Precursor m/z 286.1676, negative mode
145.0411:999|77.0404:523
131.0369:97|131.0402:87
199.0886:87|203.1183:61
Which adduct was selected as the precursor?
[M-H]-
Candidate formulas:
C15H21N5O (+0.9 ppm), C15H29NS2 (+2.6 ppm), C14H26ClN3O (-5.4 ppm); 9 CHNOPSFCl formulas within 10 ppm
What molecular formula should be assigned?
C15H21N5O
Exercise: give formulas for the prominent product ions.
203.1183 C12H15N2O-; 145.0411 C8H5N2O-; 77.0404 C6H5-
Which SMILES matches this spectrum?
C(C)(CC)NC(=O)c1ccccc1NCc1nncn1C
Which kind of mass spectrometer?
Bruker timsTOF Pro 2
Energy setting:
40 eV
CCS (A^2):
169.1
